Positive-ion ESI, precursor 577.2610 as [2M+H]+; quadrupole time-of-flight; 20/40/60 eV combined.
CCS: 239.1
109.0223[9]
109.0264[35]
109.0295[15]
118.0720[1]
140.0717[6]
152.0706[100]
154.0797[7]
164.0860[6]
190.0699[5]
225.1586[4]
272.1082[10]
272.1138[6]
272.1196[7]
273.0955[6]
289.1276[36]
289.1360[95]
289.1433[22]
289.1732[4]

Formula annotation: C16H17FN2O2. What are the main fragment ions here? 272.1082 C16H15FNO2+; 164.0860 C10H11FN+; 152.0706 C8H10NO2+; 109.0264 C6H5O2+. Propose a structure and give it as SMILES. Cc1ccoc1C(=O)N1CCNC(c2cccc(F)c2)C1.
